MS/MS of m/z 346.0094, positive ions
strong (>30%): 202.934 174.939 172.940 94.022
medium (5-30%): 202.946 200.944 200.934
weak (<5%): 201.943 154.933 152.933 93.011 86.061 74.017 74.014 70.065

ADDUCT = [M+H]+
NEUTRAL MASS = 345.0012
FORMULA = C13H13BrFNO4
FRAGMENTS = 172.940 C6H3BrF+, 94.022 C6H3F+, 86.061 C4H8NO+
GROUPS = carboxylic acid; amide; benzene ring; morpholine; aryl fluoride; aryl bromide
SMILES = c1(C(=O)N2CCOC(CC(=O)O)C2)ccc(Br)c(F)c1
INSTRUMENT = Bruker timsTOF Pro 2
COLLISION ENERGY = 60 eV
CCS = 165.3
